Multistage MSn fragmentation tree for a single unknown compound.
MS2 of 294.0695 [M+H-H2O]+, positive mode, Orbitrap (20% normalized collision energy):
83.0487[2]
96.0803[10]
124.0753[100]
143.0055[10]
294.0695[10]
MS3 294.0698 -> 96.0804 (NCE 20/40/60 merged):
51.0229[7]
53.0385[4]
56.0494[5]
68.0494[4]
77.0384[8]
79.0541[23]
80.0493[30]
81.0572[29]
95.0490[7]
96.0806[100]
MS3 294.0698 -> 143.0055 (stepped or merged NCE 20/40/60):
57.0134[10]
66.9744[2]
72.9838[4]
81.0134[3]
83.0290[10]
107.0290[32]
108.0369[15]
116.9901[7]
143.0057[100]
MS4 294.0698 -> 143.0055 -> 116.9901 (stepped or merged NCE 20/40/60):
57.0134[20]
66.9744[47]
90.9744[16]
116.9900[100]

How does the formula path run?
C15H14ClFNO2+ -(C9H4ClFO2)-> C6H10N+
C15H14ClFNO2+ -(C8H9NO2)-> C7H5ClF+ -(C2H2)-> C5H3ClF+
- What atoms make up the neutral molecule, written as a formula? C15H15ClFNO3
- Putative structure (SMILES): Fc1cccc(Cl)c1CC(=O)NCC(C)(O)c1ccco1
